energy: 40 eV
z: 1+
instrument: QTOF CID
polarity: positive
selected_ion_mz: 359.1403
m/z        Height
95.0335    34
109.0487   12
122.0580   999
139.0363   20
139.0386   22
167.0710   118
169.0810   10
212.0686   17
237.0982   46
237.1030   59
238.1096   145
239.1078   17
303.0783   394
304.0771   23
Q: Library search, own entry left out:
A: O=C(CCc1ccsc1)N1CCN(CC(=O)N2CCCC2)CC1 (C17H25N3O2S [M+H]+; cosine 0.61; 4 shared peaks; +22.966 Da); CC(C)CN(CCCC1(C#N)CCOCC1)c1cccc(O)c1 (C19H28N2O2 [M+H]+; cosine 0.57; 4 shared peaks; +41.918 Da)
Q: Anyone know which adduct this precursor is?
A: [M+Na]+
Q: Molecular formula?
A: C17H24N2O3S
Q: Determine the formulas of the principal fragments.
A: 303.0783 C13H16N2NaO3S+, 237.0982 C13H14N2NaO+, 122.0580 C5H9NNaO+, 95.0335 C3H6NNaO+
Q: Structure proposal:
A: C(=O)(CCn1ccc2ccccc21)NCCS(=O)(=O)C(C)(C)C
